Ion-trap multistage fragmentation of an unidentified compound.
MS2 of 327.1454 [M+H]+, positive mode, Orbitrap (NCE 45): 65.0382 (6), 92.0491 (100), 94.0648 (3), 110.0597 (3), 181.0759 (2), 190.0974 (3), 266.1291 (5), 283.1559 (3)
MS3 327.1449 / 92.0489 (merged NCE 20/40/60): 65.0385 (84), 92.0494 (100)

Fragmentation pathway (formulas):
C17H19N4O3+, minus C11H13N3O3 gives C6H6N+
formula: C17H18N4O3
smiles: O=C(NCc1ccnc(N2CCCC2=O)c1)OCc1cccnc1
